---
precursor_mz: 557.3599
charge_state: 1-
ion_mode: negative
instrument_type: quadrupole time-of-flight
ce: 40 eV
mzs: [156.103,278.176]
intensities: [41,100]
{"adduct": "[2M-H]-", "formula": "C16H25NO3", "groups": "carboxylic acid; amide; piperidine", "smiles": "O=C(O)CCC1CCCN(C(=O)CC2=CCCCC2)C1"}
